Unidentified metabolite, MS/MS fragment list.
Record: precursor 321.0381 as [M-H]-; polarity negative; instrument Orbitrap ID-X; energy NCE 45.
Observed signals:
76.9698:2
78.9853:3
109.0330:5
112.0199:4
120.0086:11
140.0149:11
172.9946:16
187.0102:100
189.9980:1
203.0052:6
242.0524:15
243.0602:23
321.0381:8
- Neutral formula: C11H15FN2O4S2
- Deduced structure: CS(=O)(=O)Nc1ccc(S(=O)(=O)N2CCCC2)c(F)c1
